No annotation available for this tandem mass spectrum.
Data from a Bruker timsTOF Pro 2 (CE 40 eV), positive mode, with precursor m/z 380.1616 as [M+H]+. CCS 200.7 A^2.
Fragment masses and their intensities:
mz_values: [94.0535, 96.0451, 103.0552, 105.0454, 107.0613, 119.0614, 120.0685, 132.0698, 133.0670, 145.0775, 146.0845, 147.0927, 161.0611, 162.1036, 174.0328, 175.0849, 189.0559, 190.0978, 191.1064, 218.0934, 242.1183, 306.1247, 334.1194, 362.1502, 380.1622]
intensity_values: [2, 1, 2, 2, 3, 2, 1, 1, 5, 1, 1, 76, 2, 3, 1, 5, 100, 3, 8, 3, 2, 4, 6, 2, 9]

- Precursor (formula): C21H22N3O4+
- Note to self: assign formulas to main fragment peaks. 334.1194 C19H16N3O3+; 189.0559 C11H9O3+; 147.0927 C9H11N2+
- Loss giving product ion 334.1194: C2H6O
- Molecular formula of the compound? C21H21N3O4
- What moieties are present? amide; lactam; methoxy; benzene ring; pyridine; furan
- Output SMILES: c1(C(=O)NC2CCCN(c3cccnc3)C2=O)oc2c(OC)cccc2c1C
